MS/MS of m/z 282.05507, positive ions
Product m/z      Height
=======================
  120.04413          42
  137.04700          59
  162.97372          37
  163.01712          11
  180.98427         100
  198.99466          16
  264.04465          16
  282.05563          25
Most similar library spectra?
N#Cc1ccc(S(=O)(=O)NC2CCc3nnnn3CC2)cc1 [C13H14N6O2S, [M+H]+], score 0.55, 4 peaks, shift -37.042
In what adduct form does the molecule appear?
[M+H]+
Mass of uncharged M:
281.0470
Which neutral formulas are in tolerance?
C11H9ClFN5O (-0.6 ppm), C11H11N3O4S (+2.7 ppm), C9H16NO5PS (-3.2 ppm), C10H16ClNO4S (-3.8 ppm), C8H15ClF3NO2S (+4.9 ppm); 24 CHNOPSFCl formulas within 5 ppm
Chemical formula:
C11H11N3O4S
Peak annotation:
264.04465 C11H10N3O3S+; 137.04700 C7H7NO2+; 120.04413 C7H6NO+
Identify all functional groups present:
carboxylic acid, aniline nitrogen, sulfonamide, benzene ring, pyrazole
Assigned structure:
Cn1ccc(S(=O)(=O)Nc2cccc(C(=O)O)c2)n1
Which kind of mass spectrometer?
Orbitrap ID-X
CE:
20% (normalized)
